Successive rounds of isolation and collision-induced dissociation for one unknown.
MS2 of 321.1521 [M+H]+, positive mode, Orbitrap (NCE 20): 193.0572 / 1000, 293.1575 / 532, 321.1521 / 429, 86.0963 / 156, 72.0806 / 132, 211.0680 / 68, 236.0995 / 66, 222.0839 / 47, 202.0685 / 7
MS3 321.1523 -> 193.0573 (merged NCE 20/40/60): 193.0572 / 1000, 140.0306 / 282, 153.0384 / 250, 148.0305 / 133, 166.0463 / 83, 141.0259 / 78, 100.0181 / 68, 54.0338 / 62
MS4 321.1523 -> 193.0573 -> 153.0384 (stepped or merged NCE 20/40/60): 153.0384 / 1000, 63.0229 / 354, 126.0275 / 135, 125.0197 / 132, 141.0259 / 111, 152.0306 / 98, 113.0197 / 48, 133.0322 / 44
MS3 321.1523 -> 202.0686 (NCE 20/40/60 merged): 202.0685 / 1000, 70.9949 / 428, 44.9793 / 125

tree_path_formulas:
C16H19F2N4O+ -(C6H12N2O)-> C10H7F2N2+ -(C2H2N)-> C8H5F2N+
Question: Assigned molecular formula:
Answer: C16H18F2N4O
Question: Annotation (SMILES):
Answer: CC1CN(Cc2ccn(-c3c(F)cccc3F)n2)CC(=O)N1C
